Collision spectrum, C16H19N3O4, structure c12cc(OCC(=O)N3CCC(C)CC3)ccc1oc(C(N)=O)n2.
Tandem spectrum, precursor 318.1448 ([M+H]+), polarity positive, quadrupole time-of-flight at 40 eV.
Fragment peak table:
Mass | norm. int. | assignment
70.0658 | 59 | C4H8N+
71.0732 | 64 | C4H9N+
84.0814 | 1000 | C5H10N+
85.0528 | 62 | C4H7NO+
98.0604 | 37 | C5H8NO+
98.0969 | 304 | C6H12N+
100.1126 | 199 | C6H14N+
112.0761 | 83 | C6H10NO+
112.1125 | 238 | C7H14N+
113.0840 | 183 | C6H11NO+
118.0292 | 38 | C7H4NO+
120.0450 | 115 | C7H6NO+
126.0919 | 709 | C7H12NO+
140.1074 | 70 | C8H14NO+
141.1150 | 112 | C8H15NO+
148.0399 | 154 | C8H6NO2+
163.0502 | 30 | C8H7N2O2+
191.0457 | 163 | C9H7N2O3+
